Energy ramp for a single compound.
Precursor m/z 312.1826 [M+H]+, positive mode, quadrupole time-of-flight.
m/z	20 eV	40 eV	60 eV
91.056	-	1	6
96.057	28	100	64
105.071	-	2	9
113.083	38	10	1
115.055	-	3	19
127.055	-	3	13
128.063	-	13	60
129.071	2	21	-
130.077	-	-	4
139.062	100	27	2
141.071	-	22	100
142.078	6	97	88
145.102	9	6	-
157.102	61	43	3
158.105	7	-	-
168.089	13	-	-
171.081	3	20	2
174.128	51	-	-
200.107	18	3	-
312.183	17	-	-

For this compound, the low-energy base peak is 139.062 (C5H7N4O+) and the high-energy base peak is 141.071 (C11H9+).
FRAGMENTS	200.107 C13H14NO+, 174.128 C12H16N+, 171.081 C12H11O+, 168.089 C6H10N5O+, 157.102 C12H13+, 142.078 C11H10+, 141.071 C11H9+, 139.062 C5H7N4O+
FORMULA	C17H21N5O
SMILES	Cc1cccc(C2=CCN(C(=O)NCc3ncn(C)n3)CC2)c1
